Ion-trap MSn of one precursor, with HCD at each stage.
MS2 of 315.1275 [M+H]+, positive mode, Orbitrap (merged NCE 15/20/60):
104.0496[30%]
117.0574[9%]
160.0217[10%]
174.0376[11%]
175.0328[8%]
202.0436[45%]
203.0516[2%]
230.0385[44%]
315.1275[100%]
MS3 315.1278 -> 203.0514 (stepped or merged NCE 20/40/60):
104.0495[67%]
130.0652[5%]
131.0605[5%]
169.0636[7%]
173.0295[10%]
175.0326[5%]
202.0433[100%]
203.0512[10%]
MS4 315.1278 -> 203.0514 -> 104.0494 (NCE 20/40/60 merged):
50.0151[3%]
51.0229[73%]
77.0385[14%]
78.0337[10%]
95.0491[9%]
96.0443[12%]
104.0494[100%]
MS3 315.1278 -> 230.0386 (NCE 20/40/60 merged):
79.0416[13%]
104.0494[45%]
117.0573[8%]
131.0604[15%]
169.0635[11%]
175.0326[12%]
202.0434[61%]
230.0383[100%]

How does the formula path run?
C16H19N4OS+ -(C5H11N)-> C11H8N3OS+
FORMULA: C16H18N4OS
SMILES: O=C(CSc1ccc(-c2ccncc2)nn1)N1CCCCC1
